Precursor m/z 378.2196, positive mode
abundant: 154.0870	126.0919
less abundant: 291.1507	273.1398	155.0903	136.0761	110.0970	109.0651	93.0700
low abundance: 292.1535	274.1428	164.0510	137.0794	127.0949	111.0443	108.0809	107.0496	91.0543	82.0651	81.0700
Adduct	[M+H]+
Formula	C20H28FN3O3
Groups	alcohol, tertiary amine, urea, benzene ring, morpholine, pyrrolidine, aryl fluoride
Smiles	O=C(NCC(c1ccc(F)cc1)N1CCOCC1)N1CCC2CCC(O)C21
Instrument	Bruker timsTOF Pro 2
Collision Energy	40 eV
Ccs	191.0
